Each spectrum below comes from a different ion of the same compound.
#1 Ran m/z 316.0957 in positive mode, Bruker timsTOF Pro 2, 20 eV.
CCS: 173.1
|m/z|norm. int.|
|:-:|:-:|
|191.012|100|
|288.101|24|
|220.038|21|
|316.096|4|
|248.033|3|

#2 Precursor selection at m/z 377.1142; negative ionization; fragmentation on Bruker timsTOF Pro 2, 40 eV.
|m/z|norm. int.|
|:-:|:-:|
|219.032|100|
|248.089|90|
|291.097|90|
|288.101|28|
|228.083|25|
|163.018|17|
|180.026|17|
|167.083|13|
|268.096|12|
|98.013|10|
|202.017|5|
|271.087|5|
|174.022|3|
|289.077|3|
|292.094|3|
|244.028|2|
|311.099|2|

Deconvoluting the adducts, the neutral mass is 332.1150 from 316.0957 as [M+H-NH3]+, 332.1160 from 377.1142 as [M+HCOO]-.
formula: C15H16F4N2O2
fragments: from the [M+H-NH3]+ precursor, 288.101 C14H14F4NO+, 248.033 C10H6F4NO2+, 220.038 C9H6F4NO+, 191.012 C8H3F4O+
smiles: NC(=O)CN(C(=O)c1ccc(F)c(C(F)(F)F)c1)C1CCCC1
